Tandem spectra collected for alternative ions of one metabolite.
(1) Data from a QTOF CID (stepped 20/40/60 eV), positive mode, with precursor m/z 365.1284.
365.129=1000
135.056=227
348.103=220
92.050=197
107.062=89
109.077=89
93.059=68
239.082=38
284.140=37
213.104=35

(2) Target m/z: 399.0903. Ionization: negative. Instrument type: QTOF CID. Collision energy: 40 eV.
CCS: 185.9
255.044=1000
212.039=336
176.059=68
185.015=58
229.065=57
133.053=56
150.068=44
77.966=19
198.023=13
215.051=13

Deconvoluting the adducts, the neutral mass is 364.1211 from 365.1284 as [M+H]+, 364.1209 from 399.0903 as [M+Cl]-.
FORMULA	C16H20N4O4S
FRAGMENTS	from the [M+H]+ precursor, 348.103 C16H18N3O4S+; 135.056 C7H7N2O+; 109.077 C6H9N2+; 107.062 C6H7N2+; 92.050 C6H6N+
SMILES	COc1ccc(CCNC(=O)NCc2cccnc2)cc1S(N)(=O)=O
